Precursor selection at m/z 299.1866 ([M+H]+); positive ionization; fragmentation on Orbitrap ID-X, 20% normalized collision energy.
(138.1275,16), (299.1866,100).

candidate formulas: C17H22N4O (-0.1 ppm), C17H30S2 (+1.4 ppm), C9H26N6O3S (+2.1 ppm), C12H22F4N4 (+4.2 ppm), C16H26O5 (+4.4 ppm); 8 CHNOPSFCl formulas within 5 ppm
formula: C17H22N4O
groups: amide; tertiary amine; benzene ring; piperidine; pyrazole
smiles: C12CCCC(CC(NC(=O)c3n[nH]c4ccccc34)C1)N2C
